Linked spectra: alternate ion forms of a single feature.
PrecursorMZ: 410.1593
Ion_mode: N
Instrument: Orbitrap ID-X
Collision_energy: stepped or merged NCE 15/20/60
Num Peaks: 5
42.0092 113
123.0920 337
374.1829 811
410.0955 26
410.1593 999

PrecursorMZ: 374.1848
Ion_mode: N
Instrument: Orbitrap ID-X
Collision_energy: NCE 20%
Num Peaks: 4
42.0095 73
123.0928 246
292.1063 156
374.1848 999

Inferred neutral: 375.1899 from 410.1593 as [M+Cl]-; 375.1921 from 374.1848 as [M-H]-
FORMULA: C18H25N5O4
FRAGMENTS: from the [M-H]- precursor, 292.1063 C12H14N5O4-
SMILES: C1(n2nnnc2CNC(=O)c2cc(OC)c(OC)c(OC)c2)CCCCC1
